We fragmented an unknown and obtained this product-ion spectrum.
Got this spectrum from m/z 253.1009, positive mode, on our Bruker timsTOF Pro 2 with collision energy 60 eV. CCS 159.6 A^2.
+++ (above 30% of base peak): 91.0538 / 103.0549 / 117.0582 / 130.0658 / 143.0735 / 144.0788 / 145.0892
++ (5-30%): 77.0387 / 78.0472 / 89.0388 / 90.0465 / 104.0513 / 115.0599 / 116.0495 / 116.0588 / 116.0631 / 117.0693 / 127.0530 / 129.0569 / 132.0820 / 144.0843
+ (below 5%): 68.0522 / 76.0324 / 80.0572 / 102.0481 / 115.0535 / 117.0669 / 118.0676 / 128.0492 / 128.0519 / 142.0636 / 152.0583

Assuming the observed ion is [M+H-CH3OH]+, M is 253.1009 + 31.0189 = 284.1198 Da.
Formula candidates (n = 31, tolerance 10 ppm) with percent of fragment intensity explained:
C11H14F2N6O +0.4 ppm, 88%
C13H20N2O3S +1.3 ppm, 97%
C8H15F3N6O2 -3.6 ppm, 90%
C9H19F2N4O2P -5.4 ppm, 90%
C13H17FN2O4 +9.2 ppm, 93%
Selected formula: C13H20N2O3S (error +1.3 ppm, RDBE 5).
The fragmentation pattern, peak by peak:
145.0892 C10H11N+, loss of C2H6NO2S
144.0788 C10H10N+, loss of C2H7NO2S
143.0735 C10H9N+, loss of C2H8NO2S
130.0658 C9H8N+, loss of C3H9NO2S
117.0582 C8H7N+, loss of C4H10NO2S
103.0549 C8H7+, loss of C4H10N2O2S
91.0538 C7H7+, loss of C5H10N2O2S; benzyl/tropylium
78.0472 C6H6+, loss of C6H11N2O2S
77.0387 C6H5+, loss of C6H12N2O2S; phenyl
Substructures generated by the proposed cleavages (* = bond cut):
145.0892 *CCN1CCc2ccc(*)cc21
144.0788 *CCN1CCc2ccc(*)cc21
143.0735 *CCN1CCc2ccc(*)cc21
130.0658 *CN1CCc2ccc(*)cc21
The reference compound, COCCN1CCc2ccc(S(=O)(=O)N(C)C)cc21, has the formula C13H20N2O3S.
